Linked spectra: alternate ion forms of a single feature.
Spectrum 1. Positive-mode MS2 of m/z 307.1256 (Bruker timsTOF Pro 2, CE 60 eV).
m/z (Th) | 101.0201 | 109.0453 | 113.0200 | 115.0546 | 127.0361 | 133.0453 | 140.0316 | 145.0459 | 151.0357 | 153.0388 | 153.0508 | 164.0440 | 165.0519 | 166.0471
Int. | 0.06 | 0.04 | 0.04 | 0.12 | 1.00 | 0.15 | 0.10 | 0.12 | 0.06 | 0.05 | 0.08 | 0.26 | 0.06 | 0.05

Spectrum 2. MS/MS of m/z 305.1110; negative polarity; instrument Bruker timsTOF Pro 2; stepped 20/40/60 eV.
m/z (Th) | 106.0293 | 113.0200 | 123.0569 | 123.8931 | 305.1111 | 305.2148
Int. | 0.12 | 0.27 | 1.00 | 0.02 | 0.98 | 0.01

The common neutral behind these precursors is 306.1183 from 307.1256 as [M+H]+; 306.1183 from 305.1110 as [M-H]-.
Provide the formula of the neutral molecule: C16H16F2N2O2
What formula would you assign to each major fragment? from the [M+H]+ precursor, 164.0440 C10H6F2+; 145.0459 C7H7F2O+; 140.0316 C7H4F2N+; 133.0453 C9H6F+; 127.0361 C7H5F2+
Report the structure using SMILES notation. N#CC1(CC(=O)NC2CCOC2c2ccc(F)c(F)c2)CC1
